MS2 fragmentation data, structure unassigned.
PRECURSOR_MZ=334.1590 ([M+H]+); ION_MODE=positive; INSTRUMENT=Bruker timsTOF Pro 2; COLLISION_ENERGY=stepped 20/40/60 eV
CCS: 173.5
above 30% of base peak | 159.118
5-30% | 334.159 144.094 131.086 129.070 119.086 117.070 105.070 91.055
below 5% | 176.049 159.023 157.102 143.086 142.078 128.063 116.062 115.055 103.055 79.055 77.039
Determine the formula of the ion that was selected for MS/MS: C17H24N3O2S+
Assign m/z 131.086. C10H11+
Proposed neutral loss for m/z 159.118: C5H9N3O2S
Molecular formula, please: C17H23N3O2S
Q: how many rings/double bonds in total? 8
Groups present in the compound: sulfonamide, benzene ring, imidazole
Which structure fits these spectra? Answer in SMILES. CC1(C)Cc2c(C)cccc2CN1S(=O)(=O)c1cn(C)c(C)n1
